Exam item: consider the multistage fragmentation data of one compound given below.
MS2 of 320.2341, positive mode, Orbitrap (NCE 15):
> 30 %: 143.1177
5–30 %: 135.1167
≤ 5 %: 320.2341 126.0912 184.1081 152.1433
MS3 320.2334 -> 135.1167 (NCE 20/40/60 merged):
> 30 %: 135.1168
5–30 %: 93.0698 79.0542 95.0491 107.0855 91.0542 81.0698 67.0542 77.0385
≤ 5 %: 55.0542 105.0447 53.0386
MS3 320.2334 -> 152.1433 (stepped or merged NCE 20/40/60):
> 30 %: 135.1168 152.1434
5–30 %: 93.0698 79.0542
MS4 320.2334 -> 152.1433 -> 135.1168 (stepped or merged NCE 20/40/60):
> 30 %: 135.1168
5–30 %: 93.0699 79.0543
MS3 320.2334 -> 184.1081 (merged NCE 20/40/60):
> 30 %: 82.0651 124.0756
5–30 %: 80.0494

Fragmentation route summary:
C18H30N3O2+ -(C8H15N3O2)-> C10H15+
C18H30N3O2+ -(C8H12N2O2)-> C10H18N+ -(H3N)-> C10H15+
C18H30N3O2+ -(C10H16)-> C8H14N3O2+
adduct	[M+H]+
formula	C18H29N3O2
class	Piperidines / N-acylpiperidines
smiles	CC(=O)N1CCC(NC(=O)NC23CC4CC(CC(C4)C2)C3)CC1
